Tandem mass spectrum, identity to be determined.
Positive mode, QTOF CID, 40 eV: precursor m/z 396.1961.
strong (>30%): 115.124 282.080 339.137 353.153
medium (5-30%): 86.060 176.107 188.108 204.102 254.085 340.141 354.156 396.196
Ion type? [M+H]+. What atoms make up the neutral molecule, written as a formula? C19H29N3O4S. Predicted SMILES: C1CN(C)CCCN1C(=O)CCc1ccc(S(=O)(=O)N2CCOCC2)cc1.
